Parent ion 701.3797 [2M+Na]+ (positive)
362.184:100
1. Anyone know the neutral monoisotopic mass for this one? 339.1947
2. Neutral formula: C20H25N3O2
3. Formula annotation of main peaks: 362.184 C20H25N3NaO2+
4. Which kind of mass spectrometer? Bruker timsTOF Pro 2
5. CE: 40 eV
6. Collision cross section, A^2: 260.8
